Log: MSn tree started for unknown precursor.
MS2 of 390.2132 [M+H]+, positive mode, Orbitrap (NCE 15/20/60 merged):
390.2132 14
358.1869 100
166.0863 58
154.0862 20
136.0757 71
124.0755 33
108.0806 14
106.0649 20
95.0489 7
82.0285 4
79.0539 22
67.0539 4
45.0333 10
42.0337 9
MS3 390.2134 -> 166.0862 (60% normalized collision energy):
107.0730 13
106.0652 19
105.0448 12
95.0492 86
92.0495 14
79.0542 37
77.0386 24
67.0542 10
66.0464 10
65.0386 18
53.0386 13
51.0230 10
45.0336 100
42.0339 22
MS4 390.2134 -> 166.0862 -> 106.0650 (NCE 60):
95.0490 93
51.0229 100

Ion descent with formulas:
C19H28N5O4+ -(C10H16N4O2)-> C9H12NO2+ -(C2H4O2)-> C7H8N+
Formula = C19H27N5O4
Smiles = COCc1cnc(OC)c(CNC2CCN(c3cc(=O)n(C)c(=O)n3C)C2)c1
